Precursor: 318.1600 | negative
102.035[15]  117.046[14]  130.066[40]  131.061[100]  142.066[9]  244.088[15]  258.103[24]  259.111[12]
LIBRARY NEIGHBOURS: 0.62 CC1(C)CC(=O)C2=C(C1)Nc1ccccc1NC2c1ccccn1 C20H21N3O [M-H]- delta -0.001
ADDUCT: [M-H]-
CANDIDATE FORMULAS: C12H25N5O3S (-1.7 ppm), C12H22F5N3O (-3.2 ppm), C13H26N3O4P (+3.7 ppm), C20H21N3O (-3.7 ppm); 10 CHNOPSFCl formulas within 5 ppm
FORMULA: C20H21N3O
PRECURSOR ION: C20H20N3O-
GROUPS: alcohol; benzene ring; indole; imidazole
SMILES: Cc1[nH]c2ccccc2c1Cc1nc2ccccc2n1CC(C)O
INSTRUMENT: Orbitrap ID-X
COLLISION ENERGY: NCE 60%
